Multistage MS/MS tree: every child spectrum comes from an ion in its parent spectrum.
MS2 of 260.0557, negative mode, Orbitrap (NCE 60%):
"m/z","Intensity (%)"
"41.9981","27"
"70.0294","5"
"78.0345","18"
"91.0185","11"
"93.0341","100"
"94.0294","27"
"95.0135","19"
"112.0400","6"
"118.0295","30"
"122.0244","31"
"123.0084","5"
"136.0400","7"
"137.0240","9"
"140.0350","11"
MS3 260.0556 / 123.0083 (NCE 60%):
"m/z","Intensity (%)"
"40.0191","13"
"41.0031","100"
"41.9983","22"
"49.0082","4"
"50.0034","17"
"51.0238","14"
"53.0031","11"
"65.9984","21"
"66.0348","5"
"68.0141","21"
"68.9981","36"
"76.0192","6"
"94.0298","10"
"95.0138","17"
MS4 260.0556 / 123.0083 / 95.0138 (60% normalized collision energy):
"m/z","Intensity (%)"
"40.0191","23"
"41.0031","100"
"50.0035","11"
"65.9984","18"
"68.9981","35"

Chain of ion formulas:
C13H10NO5-, minus C7H7NO2 gives C6H3O3-, minus CO gives C5H3O2-
{"adduct": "[M-H]-", "formula": "C13H11NO5", "smiles": "O=C(NC1=CC(=O)C2OC2C1O)c1ccccc1O", "name": "(+)-DHMEQ"}
